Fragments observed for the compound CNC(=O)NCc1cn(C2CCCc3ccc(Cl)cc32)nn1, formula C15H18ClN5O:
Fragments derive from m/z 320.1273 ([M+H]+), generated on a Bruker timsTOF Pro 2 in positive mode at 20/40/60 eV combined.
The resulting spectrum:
99.0675	100 C3H7N4+
165.0475	89 C10H10Cl+
130.0785	47 C10H10+
129.0710	29 C10H9+
125.0164	21 C7H6Cl+
156.0889	18 C5H10N5O+
82.0410	11 C3H4N3+
115.0552	10 C9H7+
128.0626	7 C10H8+
263.1063	4 C13H16ClN4+
127.0551	3 C10H7+
CCS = 177.1
